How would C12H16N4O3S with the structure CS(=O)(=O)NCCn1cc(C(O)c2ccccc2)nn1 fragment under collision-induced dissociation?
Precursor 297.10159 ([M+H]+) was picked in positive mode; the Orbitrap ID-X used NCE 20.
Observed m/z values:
122.02707 [100.0] 160.07579 [65.9] 149.03799 [51.3] 251.08516 [45.6] 171.09186 [20.0] 91.05427 [7.6] 172.09978 [7.5] 44.04958 [6.9] 130.06522 [6.4] 71.06039 [6.3] 173.10761 [4.7] 115.05436 [3.4] 69.04475 [3.4] 144.08090 [3.0] 156.08084 [2.4]
